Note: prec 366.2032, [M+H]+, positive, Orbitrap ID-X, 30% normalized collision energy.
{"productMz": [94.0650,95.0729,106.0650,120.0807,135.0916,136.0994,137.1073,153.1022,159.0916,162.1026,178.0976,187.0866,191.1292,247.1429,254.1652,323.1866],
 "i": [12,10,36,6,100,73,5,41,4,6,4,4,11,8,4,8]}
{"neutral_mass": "365.1964", "fragments": "187.0866 C11H11N2O+, 162.1026 C9H12N3+, 137.1073 C8H13N2+, 136.0994 C8H12N2+, 135.0916 C8H11N2+, 120.0807 C8H10N+, 106.0650 C7H8N+, 94.0650 C6H8N+", "formula": "C19H23N7O", "rdbe": "12", "smiles": "Cc1nnnn1C(Cc1ccccc1)C(=O)NCc1cccc(N(C)C)n1"}
